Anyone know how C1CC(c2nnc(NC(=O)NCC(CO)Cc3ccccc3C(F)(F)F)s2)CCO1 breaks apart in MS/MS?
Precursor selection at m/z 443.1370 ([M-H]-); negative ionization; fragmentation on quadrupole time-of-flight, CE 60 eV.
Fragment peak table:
(72.987, 90)
(93.046, 8) C5H5N2-
(184.055, 100) C7H10N3OS-
(185.065, 3)
Ion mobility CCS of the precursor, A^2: 211.0
